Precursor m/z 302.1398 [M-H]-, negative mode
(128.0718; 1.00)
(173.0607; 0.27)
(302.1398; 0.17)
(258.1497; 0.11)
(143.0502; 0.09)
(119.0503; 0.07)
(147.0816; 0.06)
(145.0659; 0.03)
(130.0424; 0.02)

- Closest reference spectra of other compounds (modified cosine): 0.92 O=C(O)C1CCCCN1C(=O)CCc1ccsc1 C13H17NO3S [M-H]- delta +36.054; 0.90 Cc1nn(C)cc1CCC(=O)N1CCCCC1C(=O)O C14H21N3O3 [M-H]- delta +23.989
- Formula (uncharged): C17H21NO4
- Note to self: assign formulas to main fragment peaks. 258.1497 C16H20NO2-, 173.0607 C11H9O2-, 128.0718 C6H10NO2-
- Anyone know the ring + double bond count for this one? 8
- Functional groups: carboxylic acid, amide, phenol, benzene ring, piperidine
- Candidate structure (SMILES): O=C(O)C1CCCN(C(=O)C2CCCc3c(O)cccc32)C1
- Instrument: Orbitrap ID-X, MSn scans merged into one pseudo-MS2
- Collision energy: NCE 20/30/40/60 merged
